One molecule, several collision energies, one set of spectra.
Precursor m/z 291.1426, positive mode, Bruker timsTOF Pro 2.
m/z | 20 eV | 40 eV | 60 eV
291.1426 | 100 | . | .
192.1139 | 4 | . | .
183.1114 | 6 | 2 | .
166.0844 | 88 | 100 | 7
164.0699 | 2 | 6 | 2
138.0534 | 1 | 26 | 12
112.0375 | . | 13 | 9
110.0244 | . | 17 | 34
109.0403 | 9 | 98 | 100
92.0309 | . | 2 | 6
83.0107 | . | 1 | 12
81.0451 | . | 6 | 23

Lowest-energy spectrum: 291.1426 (C12H18F3N4O+) on top. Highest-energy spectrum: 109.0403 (C5H5N2O+) on top.
Q: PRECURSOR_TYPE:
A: [M+H]+
Q: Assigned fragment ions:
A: 166.0844 C7H11F3N+, 138.0534 C5H7F3N+, 112.0375 C3H5F3N+, 109.0403 C5H5N2O+, 83.0107 C2H2F3+, 81.0451 C4H5N2+
Q: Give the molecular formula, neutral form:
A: C12H17F3N4O
Q: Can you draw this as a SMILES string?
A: Cc1ncc(C(=O)NC2CCN(CC(F)(F)F)CC2)[nH]1
